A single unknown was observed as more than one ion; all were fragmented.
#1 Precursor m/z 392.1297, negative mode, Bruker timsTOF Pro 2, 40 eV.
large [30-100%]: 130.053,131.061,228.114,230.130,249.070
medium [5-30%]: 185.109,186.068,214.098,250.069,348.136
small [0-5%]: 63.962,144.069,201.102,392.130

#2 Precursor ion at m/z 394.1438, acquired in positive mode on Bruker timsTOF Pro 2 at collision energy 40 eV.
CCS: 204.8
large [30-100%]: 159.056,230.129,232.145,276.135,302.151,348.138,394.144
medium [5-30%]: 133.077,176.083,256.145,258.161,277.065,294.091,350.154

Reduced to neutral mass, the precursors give 393.1370 from 392.1297 as [M-H]-; 393.1365 from 394.1438 as [M+H]+.
{"formula": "C18H23N3O5S", "fragments": "from the [M+H]+ precursor, 348.138 C17H22N3O3S+; 276.135 C14H18N3O3+; 232.145 C13H18N3O+; 230.129 C13H16N3O+; 159.056 C9H7N2O+", "smiles": "Cc1nc2cc(C(=O)NC(C(=O)O)C(C)C)ccc2n1C1CCS(=O)(=O)C1"}
